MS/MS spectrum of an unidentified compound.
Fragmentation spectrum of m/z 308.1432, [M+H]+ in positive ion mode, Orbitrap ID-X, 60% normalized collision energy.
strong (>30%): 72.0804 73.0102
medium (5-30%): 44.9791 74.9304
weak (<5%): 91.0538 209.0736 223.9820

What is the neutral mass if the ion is [M+H]+? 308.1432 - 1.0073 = 307.1359 Da.
Mass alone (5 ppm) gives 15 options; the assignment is C15H21N3O2S, error +1.5 ppm, RDBE 7.
Reading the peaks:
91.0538 C7H7+, loss of C8H15N3O2S
72.0804 C4H10N+, loss of C11H12N2O2S
44.9791 CHS+, loss of C14H21N3O2
These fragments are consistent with ethyl 4-(5-propyl-2-thioxo-1,3,5-triazinan-1-yl)benzoate, C15H21N3O2S (CCCN1CNC(=S)N(c2ccc(C(=O)OCC)cc2)C1).
